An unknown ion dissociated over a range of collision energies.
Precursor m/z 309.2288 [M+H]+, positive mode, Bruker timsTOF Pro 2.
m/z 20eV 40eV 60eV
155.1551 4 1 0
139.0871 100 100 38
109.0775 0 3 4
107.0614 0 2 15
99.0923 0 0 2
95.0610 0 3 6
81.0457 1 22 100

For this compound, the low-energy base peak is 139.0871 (C7H11N2O+) and the high-energy base peak is 81.0457 (C4H5N2+).
1. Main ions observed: 139.0871 C7H11N2O+, 107.0614 C6H7N2+, 81.0457 C4H5N2+
2. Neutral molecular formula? C16H28N4O2
3. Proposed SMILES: COCCn1cc(CN2CCCNC(=O)C2CC(C)C)cn1
